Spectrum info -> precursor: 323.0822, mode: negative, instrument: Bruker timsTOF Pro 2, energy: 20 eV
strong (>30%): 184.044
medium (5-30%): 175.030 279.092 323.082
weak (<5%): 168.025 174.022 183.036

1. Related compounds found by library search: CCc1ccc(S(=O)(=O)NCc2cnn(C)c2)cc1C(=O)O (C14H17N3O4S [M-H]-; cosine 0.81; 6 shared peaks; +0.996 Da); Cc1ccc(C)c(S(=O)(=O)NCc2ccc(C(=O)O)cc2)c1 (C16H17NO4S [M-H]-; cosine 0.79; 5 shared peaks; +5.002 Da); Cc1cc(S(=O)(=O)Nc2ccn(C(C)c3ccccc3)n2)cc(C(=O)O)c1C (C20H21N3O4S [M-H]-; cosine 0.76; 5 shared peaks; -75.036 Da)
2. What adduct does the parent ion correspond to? [M-H]-
3. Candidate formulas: C13H16N4O4S (+0.8 ppm), C8H19F2N2O7P (-1.0 ppm), C12H20O8S (+4.9 ppm); 72 CHNOPSFCl formulas within 10 ppm
4. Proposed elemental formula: C13H16N4O4S
5. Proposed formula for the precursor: C13H15N4O4S-
6. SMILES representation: Cc1ccc(S(=O)(=O)NCc2cnn(C)n2)c(C)c1C(=O)O
